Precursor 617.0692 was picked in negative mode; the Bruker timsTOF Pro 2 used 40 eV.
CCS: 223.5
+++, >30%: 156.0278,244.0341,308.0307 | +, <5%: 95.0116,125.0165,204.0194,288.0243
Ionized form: [2M-H]-
Formula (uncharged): C12H11ClF3NO3
Assign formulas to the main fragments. 308.0307 C12H10ClF3NO3-, 288.0243 C12H9ClF2NO3-, 244.0341 C11H9ClF2NO-, 156.0278 C4H5F3NO2-, 125.0165 C7H6Cl-
Which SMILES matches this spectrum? O=C(O)CC(NC(=O)Cc1cccc(Cl)c1)C(F)(F)F
